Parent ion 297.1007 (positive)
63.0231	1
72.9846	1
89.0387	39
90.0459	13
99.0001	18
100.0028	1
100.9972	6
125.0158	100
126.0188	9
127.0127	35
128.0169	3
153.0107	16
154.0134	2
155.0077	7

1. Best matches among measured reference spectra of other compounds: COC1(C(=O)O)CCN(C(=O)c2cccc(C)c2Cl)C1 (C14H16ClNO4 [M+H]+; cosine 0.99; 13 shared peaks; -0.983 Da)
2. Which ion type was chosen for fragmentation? [M+H]+
3. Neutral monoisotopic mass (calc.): 296.0928
4. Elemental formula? C14H17ClN2O3
5. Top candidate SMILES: Cc1ccc(C(=O)N2CCCC(O)(C(N)=O)C2)cc1Cl
6. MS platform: Bruker timsTOF Pro 2
7. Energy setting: 60 eV
8. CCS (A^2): 166.4
